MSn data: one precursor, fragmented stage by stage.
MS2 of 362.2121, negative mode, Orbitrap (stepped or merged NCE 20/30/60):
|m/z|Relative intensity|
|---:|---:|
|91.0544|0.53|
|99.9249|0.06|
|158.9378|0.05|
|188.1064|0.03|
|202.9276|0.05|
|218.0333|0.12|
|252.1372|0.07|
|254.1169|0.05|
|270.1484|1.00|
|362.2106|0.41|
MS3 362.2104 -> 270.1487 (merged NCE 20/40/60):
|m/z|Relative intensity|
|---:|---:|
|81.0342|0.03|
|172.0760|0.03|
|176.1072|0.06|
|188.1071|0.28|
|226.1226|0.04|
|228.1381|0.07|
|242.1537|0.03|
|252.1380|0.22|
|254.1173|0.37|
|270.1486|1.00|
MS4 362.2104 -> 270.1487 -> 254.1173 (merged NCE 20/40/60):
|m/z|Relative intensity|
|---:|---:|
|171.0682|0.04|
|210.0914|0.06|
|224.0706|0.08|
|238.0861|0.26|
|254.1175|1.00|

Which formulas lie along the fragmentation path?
C24H28NO2- -(C7H8)-> C17H20NO2- -(CH4)-> C16H16NO2-
What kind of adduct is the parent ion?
[M-H]-
Elemental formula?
C24H29NO2
Chemotaxonomic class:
Organoheterocyclic compounds > Quinolines and derivatives > Benzoquinolines
Putative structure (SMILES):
CC1(C)CC(=O)C2=C(C1)NC1=C(C(=O)CC(C)(C)C1)C2Cc1ccccc1
